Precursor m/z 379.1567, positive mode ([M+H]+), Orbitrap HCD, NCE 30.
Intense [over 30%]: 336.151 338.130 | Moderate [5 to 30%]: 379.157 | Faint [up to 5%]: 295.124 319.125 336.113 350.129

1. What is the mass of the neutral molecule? 378.1481
2. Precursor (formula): C24H19N4O+
3. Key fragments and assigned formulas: 338.130 C22H16N3O+; 336.151 C23H18N3+; 295.124 C21H15N2+
4. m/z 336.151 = C23H18N3+
5. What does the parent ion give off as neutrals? CHNO (isocyanic acid) to 336.151
6. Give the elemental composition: C24H18N4O
7. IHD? 18
8. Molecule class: Organoheterocyclic compounds > Indoles and derivatives > Carbazoles
9. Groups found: lactam, nitrile, benzene ring, indole
10. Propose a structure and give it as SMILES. Cn1c2ccccc2c2c3c(c4c5ccccc5n(CCC#N)c4c21)CNC3=O
